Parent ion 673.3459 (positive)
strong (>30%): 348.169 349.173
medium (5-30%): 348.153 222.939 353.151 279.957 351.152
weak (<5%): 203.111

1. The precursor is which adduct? [2M+Na]+
2. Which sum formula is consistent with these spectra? C19H23N3O2
3. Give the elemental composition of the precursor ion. C38H46N6NaO4+
4. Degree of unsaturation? 10
5. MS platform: Bruker timsTOF Pro 2
6. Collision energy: 20/40/60 eV combined
7. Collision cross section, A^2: 236.8
